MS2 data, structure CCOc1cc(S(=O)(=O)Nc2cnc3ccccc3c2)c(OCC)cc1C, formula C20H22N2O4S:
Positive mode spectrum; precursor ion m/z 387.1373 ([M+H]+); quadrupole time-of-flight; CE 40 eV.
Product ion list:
# abundant (above 30% of base peak)
144.0686 [C9H8N2+] 329.0598 [C16H13N2O4S+]
# less abundant (5-30%)
117.0576 143.0605 [C9H7N2+] 151.0759 [C9H11O2+] 265.0974
# low abundance (below 5%)
123.0444 139.0392 170.0036 207.0223 [C9H7N2O2S+] 331.0590 387.1378 [C20H23N2O4S+]
